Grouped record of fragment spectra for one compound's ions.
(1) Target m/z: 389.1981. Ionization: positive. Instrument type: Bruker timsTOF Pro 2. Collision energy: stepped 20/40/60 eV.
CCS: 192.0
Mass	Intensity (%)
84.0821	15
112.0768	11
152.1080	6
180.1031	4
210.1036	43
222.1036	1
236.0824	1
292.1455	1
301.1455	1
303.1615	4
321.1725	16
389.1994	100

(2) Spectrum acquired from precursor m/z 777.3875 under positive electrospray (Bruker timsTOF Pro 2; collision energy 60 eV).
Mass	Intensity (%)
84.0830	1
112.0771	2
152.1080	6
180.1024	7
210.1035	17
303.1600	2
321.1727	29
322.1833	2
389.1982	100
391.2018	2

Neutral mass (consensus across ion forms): 388.1908 from 389.1981 as [M+H]+, 388.1901 from 777.3875 as [2M+H]+
Formula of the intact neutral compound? C23H24N4O2
Annotate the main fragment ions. from the [2M+H]+ precursor, 389.1982 C23H25N4O2+; 321.1727 C19H21N4O+; 210.1035 C13H12N3+; 180.1024 C10H14NO2+; 152.1080 C9H14NO+
2D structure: O=C(Nc1cccc(-c2nc3ccccc3[nH]2)c1)C1CCCN(C(=O)C2CC2)C1
Name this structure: N-[3-(1H-1,3-benzodiazol-2-yl)phenyl]-1-cyclopropanecarbonylpiperidine-3-carboxamide
